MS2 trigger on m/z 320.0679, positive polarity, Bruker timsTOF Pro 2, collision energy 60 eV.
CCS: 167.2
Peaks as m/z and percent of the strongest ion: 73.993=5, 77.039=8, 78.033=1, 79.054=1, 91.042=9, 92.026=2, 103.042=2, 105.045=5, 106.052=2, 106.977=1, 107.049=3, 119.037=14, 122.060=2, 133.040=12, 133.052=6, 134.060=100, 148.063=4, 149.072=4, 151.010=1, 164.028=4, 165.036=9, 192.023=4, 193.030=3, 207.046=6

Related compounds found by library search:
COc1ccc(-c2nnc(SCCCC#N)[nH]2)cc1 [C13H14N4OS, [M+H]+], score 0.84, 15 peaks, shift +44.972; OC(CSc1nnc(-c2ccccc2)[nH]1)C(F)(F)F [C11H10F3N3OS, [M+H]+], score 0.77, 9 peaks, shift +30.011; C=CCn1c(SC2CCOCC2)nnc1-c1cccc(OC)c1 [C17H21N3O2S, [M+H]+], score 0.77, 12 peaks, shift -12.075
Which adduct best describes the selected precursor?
[M+H]+
Which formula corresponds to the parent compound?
C12H12F3N3O2S
Canonical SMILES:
COc1ccc(-c2nnc(SCC(O)C(F)(F)F)[nH]2)cc1
